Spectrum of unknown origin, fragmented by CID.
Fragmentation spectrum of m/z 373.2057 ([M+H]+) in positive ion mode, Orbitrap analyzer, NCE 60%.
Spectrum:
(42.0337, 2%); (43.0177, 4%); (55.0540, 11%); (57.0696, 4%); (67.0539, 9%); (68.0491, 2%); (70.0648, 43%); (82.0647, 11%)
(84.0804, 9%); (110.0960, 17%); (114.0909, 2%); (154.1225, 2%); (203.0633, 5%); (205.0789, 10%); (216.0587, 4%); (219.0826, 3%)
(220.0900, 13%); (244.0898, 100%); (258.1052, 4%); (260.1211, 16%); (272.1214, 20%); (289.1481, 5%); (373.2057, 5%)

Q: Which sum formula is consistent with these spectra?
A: C20H28N4OS
Q: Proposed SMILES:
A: c1(NC2CCN(C3CCOCC3)C2)nc(C)nc2sc3c(c12)CCCC3
